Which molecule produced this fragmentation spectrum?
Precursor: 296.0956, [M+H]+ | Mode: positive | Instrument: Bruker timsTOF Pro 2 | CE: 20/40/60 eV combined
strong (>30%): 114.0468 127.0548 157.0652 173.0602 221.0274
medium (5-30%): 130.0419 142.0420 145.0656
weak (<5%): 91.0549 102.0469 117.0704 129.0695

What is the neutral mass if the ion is [M+H]+? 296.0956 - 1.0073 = 295.0883 Da.
10 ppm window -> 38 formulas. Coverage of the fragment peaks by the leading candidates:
C12H11F2N5O2 +0.8 ppm, 100%
C14H17NO4S +1.7 ppm, 100%
C7H12ClF2N9 +3.7 ppm, 100%
C15H10FN5O +4.7 ppm, 100%
Equal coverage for C14H17NO4S and C12H11F2N5O2 in the MS/MS; the formula we report is C14H17NO4S (+1.7 ppm, RDBE 7).
Diagnostic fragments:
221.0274 C11H9O3S+, loss of C3H9NO
157.0652 C11H9O+, loss of C3H9NO3S
142.0420 C10H6O+, loss of C4H12NO3S
127.0548 C10H7+, loss of C4H11NO4S
114.0468 C9H6+, loss of C5H12NO4S
Substructure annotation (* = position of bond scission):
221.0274 *S(=O)(=O)c1ccc(OC)c2ccccc12
157.0652 *c1ccc(OC)c2ccccc12
142.0420 *Oc1ccc(*)c2ccccc12
127.0548 *c1ccc(*)c2ccccc12
The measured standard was N-(2-hydroxypropyl)-4-methoxynaphthalene-1-sulfonamide (C14H17NO4S), SMILES COc1ccc(S(=O)(=O)NCC(C)O)c2ccccc12.
